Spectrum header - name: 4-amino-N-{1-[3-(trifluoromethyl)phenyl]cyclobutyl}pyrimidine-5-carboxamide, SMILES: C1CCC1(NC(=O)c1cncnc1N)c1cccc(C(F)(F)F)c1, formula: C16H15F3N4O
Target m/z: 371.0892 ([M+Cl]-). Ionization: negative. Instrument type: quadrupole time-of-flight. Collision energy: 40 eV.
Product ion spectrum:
94.0525[3%]
120.0198[3%] (C5H2N3O-)
136.0522[17%]
145.0251[4%]
161.0466[30%] (C7H5N4O-)
171.0649[3%]
203.0425[4%]
249.0516[4%]
264.0720[11%]
289.0719[6%]
292.0560[14%]
294.0753[3%]
307.0815[100%] (C14H10F3N4O-)
308.0802[9%]
335.1126[11%] (C16H14F3N4O-)
Ion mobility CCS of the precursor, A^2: 256.8
